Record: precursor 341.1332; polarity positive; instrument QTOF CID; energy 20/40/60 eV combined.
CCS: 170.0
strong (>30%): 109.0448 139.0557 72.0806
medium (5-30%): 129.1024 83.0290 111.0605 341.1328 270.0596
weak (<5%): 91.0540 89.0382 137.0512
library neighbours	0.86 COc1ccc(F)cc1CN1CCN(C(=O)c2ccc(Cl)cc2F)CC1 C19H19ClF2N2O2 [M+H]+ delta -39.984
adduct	[M+H]+
formula	C16H21FN2O3S
diagnostic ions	109.0448 = fluorobenzyl, 91.0540 = benzyl/tropylium
rdbe	7
smiles	COc1ccc(F)cc1CSCC(=O)NCC(=O)N1CCCC1
